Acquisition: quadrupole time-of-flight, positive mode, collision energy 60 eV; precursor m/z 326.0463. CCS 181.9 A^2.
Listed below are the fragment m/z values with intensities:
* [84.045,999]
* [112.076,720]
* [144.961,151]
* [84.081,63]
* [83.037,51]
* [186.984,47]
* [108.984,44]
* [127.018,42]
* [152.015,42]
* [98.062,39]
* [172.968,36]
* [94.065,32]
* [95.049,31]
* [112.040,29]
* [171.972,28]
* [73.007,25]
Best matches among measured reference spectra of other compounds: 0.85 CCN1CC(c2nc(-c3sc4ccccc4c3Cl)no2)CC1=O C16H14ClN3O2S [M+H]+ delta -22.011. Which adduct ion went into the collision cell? [M+H]+. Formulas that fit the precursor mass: C14H13Cl2N3O2 (+1.7 ppm), C15H10F3NO2S (+1.8 ppm), C8H14ClF2NO8 (+4.4 ppm), C12H6F3N5O3 (-10.0 ppm); 92 CHNOPSFCl formulas within 10 ppm. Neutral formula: C14H13Cl2N3O2. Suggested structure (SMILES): CCN1CC(c2nc(-c3cc(Cl)cc(Cl)c3)no2)CC1=O.
